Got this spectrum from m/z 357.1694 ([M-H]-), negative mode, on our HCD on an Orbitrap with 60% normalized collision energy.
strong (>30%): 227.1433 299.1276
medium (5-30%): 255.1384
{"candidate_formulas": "C17H27F5S (+3.7 ppm), C17H22N6O3 (+3.7 ppm), C21H26O5 (-3.8 ppm), C17H22F4N4 (-3.9 ppm); 29 CHNOPSFCl formulas within 5 ppm", "formula": "C21H26O5", "smiles": "COc1c2cc(c(O)c1OC)-c1cc(ccc1O)CCC(O)CCCC2"}
